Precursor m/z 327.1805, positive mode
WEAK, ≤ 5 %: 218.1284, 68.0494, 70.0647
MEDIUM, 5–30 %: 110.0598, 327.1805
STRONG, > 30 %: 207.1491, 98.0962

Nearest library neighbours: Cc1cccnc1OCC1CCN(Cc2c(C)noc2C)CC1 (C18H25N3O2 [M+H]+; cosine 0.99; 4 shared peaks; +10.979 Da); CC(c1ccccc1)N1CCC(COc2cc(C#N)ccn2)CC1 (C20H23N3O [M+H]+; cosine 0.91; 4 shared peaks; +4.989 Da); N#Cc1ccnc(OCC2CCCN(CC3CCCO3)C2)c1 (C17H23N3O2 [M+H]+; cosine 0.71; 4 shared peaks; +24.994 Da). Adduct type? [M+H]+. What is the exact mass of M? 326.1743. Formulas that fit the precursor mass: C13H22F4N4O (+0.8 ppm), C15H26ClF3N2 (-1.3 ppm), C15H28F2O3S (+1.5 ppm), C18H22N4O2 (-3.2 ppm), C16H21F3N4 (+4.3 ppm); 16 CHNOPSFCl formulas within 5 ppm. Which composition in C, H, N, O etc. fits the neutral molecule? C18H22N4O2. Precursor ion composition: C18H23N4O2+. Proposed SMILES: Cc1noc(C)c1CN1CCC(COc2cc(C#N)ccn2)CC1. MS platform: Orbitrap ID-X. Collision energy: 15% (normalized).
